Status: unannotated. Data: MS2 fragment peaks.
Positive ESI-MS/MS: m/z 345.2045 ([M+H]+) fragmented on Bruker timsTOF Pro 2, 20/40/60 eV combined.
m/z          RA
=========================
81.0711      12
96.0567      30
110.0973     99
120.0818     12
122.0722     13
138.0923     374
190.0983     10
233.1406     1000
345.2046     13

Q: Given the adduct [M+H]+, what is the neutral mass? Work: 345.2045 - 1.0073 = 344.1972 Da.
Candidates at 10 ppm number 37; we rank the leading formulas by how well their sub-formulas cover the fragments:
C14H25FN6O3 0.0 ppm, 100%
C17H24N6O2 +3.3 ppm, 100%
C15H29N4O3P -1.5 ppm, 99%
Fragment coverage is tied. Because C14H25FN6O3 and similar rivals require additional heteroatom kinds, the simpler C17H24N6O2 is chosen (+3.3 ppm; RDBE 9).
Top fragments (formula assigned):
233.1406 C12H17N4O+, loss of C5H8N2O
138.0923 C8H12NO+, loss of C9H13N5O
110.0973 C7H12N+, loss of C10H13N5O2
96.0567 C4H6N3+, loss of C13H19N3O2
The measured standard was 1-[1-(3-propyl-1,2,4-oxadiazol-5-yl)ethyl]-N-(pyrimidin-2-yl)piperidine-4-carboxamide (C17H24N6O2), SMILES CC(c1nc(CCC)no1)N1CCC(C(=O)Nc2ncccn2)CC1.
